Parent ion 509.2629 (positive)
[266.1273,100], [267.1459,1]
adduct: [2M+Na]+
neutral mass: 243.1372
formula: C14H17N3O
instrument: Bruker timsTOF Pro 2
collision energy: 20/40/60 eV combined
ccs: 234.6
